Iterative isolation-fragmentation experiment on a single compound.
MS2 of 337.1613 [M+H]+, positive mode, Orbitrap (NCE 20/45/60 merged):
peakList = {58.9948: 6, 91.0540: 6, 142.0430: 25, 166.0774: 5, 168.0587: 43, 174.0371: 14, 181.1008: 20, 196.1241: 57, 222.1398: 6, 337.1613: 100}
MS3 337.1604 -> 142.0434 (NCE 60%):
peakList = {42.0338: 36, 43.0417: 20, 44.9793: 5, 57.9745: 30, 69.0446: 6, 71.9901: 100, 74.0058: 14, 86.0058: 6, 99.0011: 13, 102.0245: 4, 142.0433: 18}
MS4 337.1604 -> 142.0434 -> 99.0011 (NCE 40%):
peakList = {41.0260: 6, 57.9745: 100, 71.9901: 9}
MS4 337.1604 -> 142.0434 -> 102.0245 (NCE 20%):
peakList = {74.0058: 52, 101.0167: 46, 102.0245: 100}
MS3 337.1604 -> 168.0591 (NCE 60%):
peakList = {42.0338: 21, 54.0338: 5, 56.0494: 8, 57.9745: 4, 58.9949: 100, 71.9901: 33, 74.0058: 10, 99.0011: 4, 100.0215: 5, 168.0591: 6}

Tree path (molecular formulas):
C15H22FN6S+ -(C10H14FN3)-> C5H8N3S+ -(C2H5N)-> C3H3N2S+
C15H22FN6S+ -(C10H14FN3)-> C5H8N3S+ -(C2H2N)-> C3H6N2S+
C15H22FN6S+ -(C8H12FN3)-> C7H10N3S+
FORMULA: C15H21FN6S
SMILES: Cc1nnc(N2CCN(c3ncnc(C(C)(C)C)c3F)CC2)s1
